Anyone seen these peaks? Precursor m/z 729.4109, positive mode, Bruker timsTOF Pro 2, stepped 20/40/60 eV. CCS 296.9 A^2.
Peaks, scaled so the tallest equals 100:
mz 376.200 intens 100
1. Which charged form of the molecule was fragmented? [2M+Na]+
2. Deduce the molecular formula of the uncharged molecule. C21H27N3O2
